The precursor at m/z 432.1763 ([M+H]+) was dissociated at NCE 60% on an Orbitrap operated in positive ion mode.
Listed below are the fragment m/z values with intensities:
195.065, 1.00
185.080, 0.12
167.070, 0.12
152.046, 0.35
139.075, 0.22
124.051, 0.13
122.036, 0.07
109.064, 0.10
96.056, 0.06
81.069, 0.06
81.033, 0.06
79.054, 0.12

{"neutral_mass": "431.1693", "precursor_ion": "C21H26N3O7+", "formula": "C21H25N3O7", "rdbe": "11", "groups": "amide; methoxy; benzene ring; pyridine; morpholine", "smiles": "COc1cc(C(=O)Nc2cc(C(=O)N3CCOCC3)cn(C)c2=O)cc(OC)c1OC"}
